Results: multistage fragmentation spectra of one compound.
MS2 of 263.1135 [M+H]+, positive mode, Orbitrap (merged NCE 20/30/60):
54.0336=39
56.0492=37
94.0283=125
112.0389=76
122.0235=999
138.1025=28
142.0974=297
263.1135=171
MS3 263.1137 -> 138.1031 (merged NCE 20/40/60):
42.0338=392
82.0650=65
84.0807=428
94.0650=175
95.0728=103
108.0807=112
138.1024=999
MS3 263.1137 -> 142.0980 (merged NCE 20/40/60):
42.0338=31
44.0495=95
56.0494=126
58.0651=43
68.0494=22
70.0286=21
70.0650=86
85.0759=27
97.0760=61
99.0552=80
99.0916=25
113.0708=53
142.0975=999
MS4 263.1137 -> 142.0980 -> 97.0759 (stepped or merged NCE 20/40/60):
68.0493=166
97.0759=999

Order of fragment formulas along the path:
C12H15N4O3+ -(C6H3NO2)-> C6H12N3O+ -(CH3NO)-> C5H9N2+
1. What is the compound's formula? C12H14N4O3
2. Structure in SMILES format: O=C(c1ccc(=O)[nH]c1)N1CCN2C(=O)NCC2C1
3. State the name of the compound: 7-(6-hydroxypyridine-3-carbonyl)-octahydroimidazo[1,5-a]pyrazin-3-one
